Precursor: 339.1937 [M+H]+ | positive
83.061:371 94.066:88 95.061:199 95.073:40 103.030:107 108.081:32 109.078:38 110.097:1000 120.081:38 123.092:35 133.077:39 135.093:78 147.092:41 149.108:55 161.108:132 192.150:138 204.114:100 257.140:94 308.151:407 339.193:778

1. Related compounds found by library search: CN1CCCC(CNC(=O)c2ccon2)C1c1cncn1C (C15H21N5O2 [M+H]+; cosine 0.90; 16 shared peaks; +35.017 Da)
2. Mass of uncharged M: 338.1855
3. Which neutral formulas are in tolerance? C15H23FN6O2 (-0.7 ppm), C18H22N6O (+2.7 ppm), C15H28F2N2O2S (+7.3 ppm); 35 CHNOPSFCl formulas within 10 ppm
4. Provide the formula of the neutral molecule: C18H22N6O
5. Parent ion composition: C18H23N6O+
6. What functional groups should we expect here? amide; tertiary amine; nitrile; pyridine; piperidine; imidazole
7. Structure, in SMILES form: CN1CCCC(CNC(=O)c2ccc(C#N)cn2)C1c1cncn1C
8. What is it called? 5-cyano-N-{[(2R,3S)-1-methyl-2-(1-methyl-1H-imidazol-5-yl)piperidin-3-yl]methyl}pyridine-2-carboxamide
9. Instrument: Bruker timsTOF Pro 2
10. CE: stepped 20/40/60 eV
11. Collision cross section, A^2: 187.7
